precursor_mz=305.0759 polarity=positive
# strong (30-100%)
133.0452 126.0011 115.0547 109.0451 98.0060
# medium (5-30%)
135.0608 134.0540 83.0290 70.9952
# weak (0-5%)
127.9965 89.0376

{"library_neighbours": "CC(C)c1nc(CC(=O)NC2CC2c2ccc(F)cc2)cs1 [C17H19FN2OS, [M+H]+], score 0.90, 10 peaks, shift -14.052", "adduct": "[M+H-NH3]+", "formula": "C15H16FN3O2S", "smiles": "Cc1ncsc1C(=O)NCC(Cc1ccc(F)cc1)C(N)=O", "instrument": "Bruker timsTOF Pro 2", "collision_energy": "60 eV", "ccs": "161.1"}
